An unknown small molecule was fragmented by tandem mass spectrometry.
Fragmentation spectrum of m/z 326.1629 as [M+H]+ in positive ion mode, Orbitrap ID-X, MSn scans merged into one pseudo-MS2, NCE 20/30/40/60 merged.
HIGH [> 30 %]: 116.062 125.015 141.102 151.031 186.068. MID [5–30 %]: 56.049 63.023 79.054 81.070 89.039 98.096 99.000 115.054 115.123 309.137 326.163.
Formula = C16H24ClN3O2
Groups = alcohol; primary amine; urea; benzene ring; aryl chloride
Smiles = NC1CCCC1CNC(=O)NCC(CO)c1ccc(Cl)cc1
